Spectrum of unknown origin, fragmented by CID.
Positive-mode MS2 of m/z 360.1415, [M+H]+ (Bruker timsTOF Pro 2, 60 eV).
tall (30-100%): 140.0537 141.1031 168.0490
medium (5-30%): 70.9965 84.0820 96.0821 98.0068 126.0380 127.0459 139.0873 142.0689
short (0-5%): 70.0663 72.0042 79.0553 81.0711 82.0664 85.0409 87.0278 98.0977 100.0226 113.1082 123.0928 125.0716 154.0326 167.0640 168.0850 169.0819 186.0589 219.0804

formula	C15H25N3O3S2
smiles	Cc1nc(C(C)C)sc1C(=O)N1CCCCC1CNS(C)(=O)=O
name	N-({1-[4-methyl-2-(propan-2-yl)-1,3-thiazole-5-carbonyl]piperidin-2-yl}methyl)methanesulfonamide
